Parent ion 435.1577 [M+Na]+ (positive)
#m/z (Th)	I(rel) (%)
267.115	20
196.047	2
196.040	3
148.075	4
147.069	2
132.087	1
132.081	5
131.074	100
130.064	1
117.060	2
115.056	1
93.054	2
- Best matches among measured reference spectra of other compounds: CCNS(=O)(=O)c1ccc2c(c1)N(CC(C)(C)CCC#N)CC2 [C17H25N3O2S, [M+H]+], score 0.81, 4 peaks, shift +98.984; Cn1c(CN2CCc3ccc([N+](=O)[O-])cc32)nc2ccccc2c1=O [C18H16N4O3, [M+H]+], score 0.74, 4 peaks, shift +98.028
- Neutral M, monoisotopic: 412.1681
- Candidate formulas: C20H24N6O2S (+0.8 ppm), C23H20N6O2 (+9.0 ppm), C16H30Cl2N4O4 (+9.9 ppm); 145 CHNOPSFCl formulas within 10 ppm
- What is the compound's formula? C20H24N6O2S
- Unsaturation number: 12
- Please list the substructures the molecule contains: aniline nitrogen, sulfonamide, benzene ring
- Candidate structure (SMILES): CCN(CC)S(=O)(=O)c1ccc2c(c1)CCN2Cc1nnnn1-c1ccccc1
- Instrument: Bruker timsTOF Pro 2
- Which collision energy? 60 eV
- Collision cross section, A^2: 202.4
